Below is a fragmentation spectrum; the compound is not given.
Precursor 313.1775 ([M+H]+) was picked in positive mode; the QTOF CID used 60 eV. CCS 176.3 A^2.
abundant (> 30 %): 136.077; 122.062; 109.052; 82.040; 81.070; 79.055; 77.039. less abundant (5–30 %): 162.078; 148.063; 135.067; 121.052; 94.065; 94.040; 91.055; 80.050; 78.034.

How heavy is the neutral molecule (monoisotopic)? 312.1699
Formula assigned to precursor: C16H21N6O+
Annotated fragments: 136.077 C8H10NO+, 122.062 C7H8NO+, 81.070 C6H9+, 79.055 C6H7+, 77.039 C6H5+
Which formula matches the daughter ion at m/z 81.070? C6H9+
Going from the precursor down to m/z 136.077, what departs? C8H11N5
What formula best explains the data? C16H20N6O
RDB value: 10
What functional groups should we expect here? amide, aniline nitrogen, piperazine
Assigned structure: O=C(C1CC1C1CC1)N1CCN(c2cncc3ncnn23)CC1
